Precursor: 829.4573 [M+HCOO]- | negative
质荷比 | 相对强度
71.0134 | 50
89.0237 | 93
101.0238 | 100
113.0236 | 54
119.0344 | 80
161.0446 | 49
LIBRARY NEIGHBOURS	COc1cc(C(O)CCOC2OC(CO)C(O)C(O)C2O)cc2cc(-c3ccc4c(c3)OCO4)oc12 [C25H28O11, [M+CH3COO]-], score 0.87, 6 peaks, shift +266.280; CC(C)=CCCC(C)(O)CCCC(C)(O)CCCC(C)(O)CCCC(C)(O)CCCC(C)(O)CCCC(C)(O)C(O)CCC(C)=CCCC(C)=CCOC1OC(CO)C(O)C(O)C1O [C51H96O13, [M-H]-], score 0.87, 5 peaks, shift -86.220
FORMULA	C41H68O14
GROUPS	alcohol; glycoside; steroid-type tetracycle
SMILES	CC(C)(O)C1CCC(C)(C2C(O)CC3(C)C4CC(OC5OC(CO)C(O)C(O)C5O)C5C(C)(C)C(OC6OCC(O)C(O)C6O)CCC56CC46CCC23C)O1
NAME	Astragaloside IV
MAIN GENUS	Astragalus
INSTRUMENT	Orbitrap ID-X
COLLISION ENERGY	NCE 30
